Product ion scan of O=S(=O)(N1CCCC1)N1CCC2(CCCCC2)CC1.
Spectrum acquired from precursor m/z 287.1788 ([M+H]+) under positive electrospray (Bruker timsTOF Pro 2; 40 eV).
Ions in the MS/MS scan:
67.055;0.11
70.065;0.45
79.054;0.10
81.070;0.24
93.070;0.10
108.093;0.14
109.101;0.21
123.117;0.09
124.112;0.09
134.027;0.48
152.144;1.00
154.159;0.14
